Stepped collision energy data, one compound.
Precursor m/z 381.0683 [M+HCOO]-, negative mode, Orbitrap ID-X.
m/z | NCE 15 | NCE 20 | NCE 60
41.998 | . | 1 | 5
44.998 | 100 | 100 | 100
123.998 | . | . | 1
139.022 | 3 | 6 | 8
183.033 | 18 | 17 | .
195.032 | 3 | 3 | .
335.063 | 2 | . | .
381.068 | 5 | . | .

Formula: C16H17ClN2O2S
In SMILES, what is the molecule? C(CNC(=O)NCc1ccc(Cl)cc1)c1ccc(C(C)=O)s1
